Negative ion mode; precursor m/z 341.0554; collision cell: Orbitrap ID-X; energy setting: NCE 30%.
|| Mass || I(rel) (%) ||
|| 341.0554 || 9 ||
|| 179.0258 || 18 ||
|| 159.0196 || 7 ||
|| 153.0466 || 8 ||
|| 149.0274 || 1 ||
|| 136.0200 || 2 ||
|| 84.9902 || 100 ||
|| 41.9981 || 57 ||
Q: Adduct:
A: [M-H]-
Q: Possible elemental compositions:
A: C15H10F4N2O3 (-0.2 ppm), C11H16ClFN2O7 (-1.0 ppm), C9H11F4N6O2P (+2.8 ppm); 64 CHNOPSFCl formulas within 5 ppm
Q: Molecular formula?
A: C15H10F4N2O3
Q: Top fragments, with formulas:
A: 179.0258 C8H4FN2O2-; 84.9902 CF3O-; 41.9981 CNO-
Q: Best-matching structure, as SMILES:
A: NC(=O)c1cc(NC(=O)c2ccccc2OC(F)(F)F)ccc1F
